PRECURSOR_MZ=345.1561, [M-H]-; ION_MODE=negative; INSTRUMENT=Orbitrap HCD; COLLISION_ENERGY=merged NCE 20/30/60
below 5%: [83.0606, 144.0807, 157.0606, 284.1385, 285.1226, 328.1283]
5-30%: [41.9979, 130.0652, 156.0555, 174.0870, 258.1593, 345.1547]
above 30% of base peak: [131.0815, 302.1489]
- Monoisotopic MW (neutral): 346.1641
- Major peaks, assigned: 302.1489 C16H20N3O3-; 174.0870 C6H12N3O3-; 131.0815 C5H11N2O2-
- NEUTRAL_LOSSES: CHNO (isocyanic acid) to 302.1489
- Which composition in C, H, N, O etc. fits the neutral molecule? C17H22N4O4
- Translate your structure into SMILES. Cc1cccc2c1ccn2CC(=O)NC(CCCNC(N)=O)C(=O)O
